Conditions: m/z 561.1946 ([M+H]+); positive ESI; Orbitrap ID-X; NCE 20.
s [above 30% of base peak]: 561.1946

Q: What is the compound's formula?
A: C30H26F2N4O5
